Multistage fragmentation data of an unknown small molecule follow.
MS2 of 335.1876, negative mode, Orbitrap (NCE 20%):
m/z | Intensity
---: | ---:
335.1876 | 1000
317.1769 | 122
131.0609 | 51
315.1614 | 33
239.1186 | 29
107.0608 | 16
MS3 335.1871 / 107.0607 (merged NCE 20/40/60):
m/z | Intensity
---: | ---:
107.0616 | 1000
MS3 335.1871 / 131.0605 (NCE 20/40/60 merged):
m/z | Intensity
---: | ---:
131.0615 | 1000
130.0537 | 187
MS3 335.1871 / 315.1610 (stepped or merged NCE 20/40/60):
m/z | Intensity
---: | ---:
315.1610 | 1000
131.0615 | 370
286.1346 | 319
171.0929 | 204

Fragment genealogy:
C20H23N4O-, minus C14H16N2O gives C6H7N2-
C20H23N4O-, minus C12H16N2O gives C8H7N2-
C20H23N4O-, minus H4O gives C20H19N4-
Ion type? [M-H]-
Molecular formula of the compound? C20H24N4O
Proposed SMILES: Cc1c(C2Nc3ccccc3NC3=C2C(=O)CC(C)(C)C3)cnn1C
